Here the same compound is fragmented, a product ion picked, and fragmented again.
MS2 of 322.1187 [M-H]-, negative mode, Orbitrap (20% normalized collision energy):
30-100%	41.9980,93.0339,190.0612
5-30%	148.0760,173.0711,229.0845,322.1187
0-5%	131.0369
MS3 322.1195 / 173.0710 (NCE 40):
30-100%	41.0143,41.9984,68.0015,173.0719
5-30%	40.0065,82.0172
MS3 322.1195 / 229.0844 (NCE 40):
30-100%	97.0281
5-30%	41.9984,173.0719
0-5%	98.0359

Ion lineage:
C18H16N3O3-, minus C6H5O gives C12H11N3O2-
{"formula": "C18H17N3O3", "smiles": "C(CC(=O)Nc1nnc(COc2ccccc2)o1)c1ccccc1"}
